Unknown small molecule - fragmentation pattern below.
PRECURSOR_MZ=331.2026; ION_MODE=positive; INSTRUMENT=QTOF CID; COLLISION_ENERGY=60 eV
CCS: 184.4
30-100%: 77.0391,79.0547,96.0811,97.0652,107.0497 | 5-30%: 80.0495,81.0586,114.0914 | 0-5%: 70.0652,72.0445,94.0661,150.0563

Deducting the [M+H]+ adduct from the precursor gives 331.2026 - 1.0073 = 330.1953 Da.
Exam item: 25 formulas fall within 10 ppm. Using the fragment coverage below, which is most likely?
C16H27FN2O4 -0.5 ppm, 100%
C19H26N2O3 +3.0 ppm, 100%
C17H23FN6 -4.5 ppm, 100%
Equal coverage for C19H26N2O3 and C17H23FN6 in the MS/MS; the formula we report is C19H26N2O3 (+3.0 ppm, RDBE 8).
Fragment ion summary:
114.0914 C6H12NO+, loss of C13H15NO2
107.0497 C7H7O+, loss of C12H20N2O2
97.0652 C6H9O+, loss of C13H18N2O2
96.0811 C6H10N+, loss of C13H17NO3
80.0495 C5H6N+, loss of C14H21NO3
79.0547 C6H7+, loss of C13H20N2O3
77.0391 C6H5+, loss of C13H22N2O3; phenyl
Assign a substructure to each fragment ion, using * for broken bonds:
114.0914 *NC1CC2CCC1O2
107.0497 *Cc1cccc(O*)c1
97.0652 *C1CC2CCC1O2
79.0547 *c1cccc(*)c1
Record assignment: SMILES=O=C(NCc1cccc(OC2CCCC2)c1)NC1CC2CCC1O2; formula=C19H26N2O3
Configuration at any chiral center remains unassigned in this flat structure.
